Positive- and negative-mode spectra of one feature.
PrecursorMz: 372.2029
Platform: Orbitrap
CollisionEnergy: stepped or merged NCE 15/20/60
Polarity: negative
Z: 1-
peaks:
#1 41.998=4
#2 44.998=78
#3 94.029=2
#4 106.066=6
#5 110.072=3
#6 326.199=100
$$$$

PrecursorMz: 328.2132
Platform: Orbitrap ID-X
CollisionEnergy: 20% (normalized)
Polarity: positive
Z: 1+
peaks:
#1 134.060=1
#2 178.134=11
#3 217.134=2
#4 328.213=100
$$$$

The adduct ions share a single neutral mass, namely 327.2047 from 372.2029 as [M+HCOO]-, 327.2059 from 328.2132 as [M+H]+.
Best-fit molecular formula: C18H25N5O. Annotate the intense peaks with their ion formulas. from the [M+HCOO]- precursor, 326.199 C18H24N5O-, 110.072 C5H8N3-, 106.066 C7H8N-, 41.998 CNO-. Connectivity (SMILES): CCc1cncc(C(=O)NC2CCCN(c3cc(C)nn3C)C2)c1.
